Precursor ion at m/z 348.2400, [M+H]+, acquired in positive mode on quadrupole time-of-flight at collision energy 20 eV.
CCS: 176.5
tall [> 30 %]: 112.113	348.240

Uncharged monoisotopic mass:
347.2321
Which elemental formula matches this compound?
C18H29N5O2
Give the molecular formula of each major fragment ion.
112.113 C7H14N+
What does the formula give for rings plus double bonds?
7
Putative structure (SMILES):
CCN1CCCCC1C(=O)N1CCOC(c2ccnc(N(C)C)n2)C1
Substance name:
4-[4-(1-ethylpiperidine-2-carbonyl)morpholin-2-yl]-N,N-dimethylpyrimidin-2-amine
